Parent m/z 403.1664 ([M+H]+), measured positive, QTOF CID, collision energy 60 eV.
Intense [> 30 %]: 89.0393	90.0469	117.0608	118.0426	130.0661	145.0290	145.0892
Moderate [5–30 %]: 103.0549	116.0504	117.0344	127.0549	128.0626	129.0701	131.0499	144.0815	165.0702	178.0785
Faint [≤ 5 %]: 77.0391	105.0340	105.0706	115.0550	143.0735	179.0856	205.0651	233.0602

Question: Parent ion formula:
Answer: C24H23N2O4+
Question: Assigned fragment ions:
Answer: 145.0892 C10H11N+; 145.0290 C9H5O2+; 130.0661 C9H8N+; 128.0626 C10H8+; 118.0426 C8H6O+; 117.0344 C8H5O+; 90.0469 C7H6+; 89.0393 C7H5+
Question: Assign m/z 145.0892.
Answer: C10H11N+
Question: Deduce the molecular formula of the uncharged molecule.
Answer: C24H22N2O4
Question: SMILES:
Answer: O=C(NC1CC1)c1ccc(CN(C(=O)c2cc3ccccc3c(=O)o2)C2CC2)cc1
